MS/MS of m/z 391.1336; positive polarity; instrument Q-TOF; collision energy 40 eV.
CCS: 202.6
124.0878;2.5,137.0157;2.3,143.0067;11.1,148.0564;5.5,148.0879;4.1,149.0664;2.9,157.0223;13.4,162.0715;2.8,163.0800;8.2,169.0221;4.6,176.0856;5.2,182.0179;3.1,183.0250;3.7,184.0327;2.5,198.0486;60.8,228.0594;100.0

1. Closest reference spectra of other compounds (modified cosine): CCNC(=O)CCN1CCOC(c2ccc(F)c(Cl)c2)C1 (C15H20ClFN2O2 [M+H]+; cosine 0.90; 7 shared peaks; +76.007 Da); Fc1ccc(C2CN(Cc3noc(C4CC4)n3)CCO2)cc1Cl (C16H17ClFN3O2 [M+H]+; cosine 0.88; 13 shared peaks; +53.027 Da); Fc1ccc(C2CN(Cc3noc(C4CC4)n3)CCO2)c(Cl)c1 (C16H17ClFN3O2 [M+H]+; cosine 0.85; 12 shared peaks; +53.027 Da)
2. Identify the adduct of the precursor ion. [M+H]+
3. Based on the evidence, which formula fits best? C19H20ClFN4O2
4. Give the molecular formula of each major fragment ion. 228.0594 C11H12ClFNO+, 198.0486 C10H10ClFN+, 157.0223 C8H7ClF+
5. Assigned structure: Cc1c(-c2cc(CN3CCOC(c4ccc(F)c(Cl)c4)C3)on2)cnn1C
